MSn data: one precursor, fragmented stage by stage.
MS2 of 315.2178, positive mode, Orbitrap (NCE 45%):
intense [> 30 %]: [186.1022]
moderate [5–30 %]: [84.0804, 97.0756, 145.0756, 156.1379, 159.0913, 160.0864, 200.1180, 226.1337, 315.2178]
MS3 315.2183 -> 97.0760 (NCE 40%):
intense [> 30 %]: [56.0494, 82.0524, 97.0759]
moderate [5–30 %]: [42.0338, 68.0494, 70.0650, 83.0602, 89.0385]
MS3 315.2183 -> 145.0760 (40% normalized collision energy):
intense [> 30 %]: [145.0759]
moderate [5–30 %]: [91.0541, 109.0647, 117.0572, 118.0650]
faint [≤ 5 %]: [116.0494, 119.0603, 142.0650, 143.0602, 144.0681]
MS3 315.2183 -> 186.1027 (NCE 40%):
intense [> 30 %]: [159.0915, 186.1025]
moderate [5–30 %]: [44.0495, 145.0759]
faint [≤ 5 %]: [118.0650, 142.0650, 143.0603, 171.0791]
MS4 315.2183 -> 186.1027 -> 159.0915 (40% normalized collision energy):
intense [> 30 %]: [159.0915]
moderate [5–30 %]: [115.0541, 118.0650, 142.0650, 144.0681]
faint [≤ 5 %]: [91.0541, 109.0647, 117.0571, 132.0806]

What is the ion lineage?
C18H27N4O+ -(C13H18N2O)-> C5H9N2+
C18H27N4O+ -(C9H18N2O)-> C9H9N2+
C18H27N4O+ -(C7H15NO)-> C11H12N3+ -(CHN)-> C10H11N2+
{"adduct": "[M+H]+", "formula": "C18H26N4O", "smiles": "Cc1ccc2ncnc(N3CCN(CC(C)(C)O)CC3C)c2c1"}
